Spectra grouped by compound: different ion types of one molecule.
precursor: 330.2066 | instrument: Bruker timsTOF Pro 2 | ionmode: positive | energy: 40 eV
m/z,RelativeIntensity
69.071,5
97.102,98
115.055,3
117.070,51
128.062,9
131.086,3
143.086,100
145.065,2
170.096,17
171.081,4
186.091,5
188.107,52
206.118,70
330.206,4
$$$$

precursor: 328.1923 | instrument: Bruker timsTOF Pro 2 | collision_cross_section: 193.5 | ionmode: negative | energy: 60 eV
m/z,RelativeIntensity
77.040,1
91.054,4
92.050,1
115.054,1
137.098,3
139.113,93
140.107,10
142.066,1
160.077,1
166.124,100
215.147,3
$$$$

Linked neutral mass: 329.1993 from 330.2066 as [M+H]+, 329.1996 from 328.1923 as [M-H]-
Determine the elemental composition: C20H27NO3
Annotated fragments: from the [M-H]- precursor, 166.124 C10H16NO-, 140.107 C8H14NO-, 139.113 C9H15O-, 137.098 C9H13O-, 91.054 C7H7-
Output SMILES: CC1CCCC(C(=O)N2CCC(c3ccccc3C(=O)O)CC2)C1
Title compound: 2-[1-(3-methylcyclohexanecarbonyl)piperidin-4-yl]benzoic acid
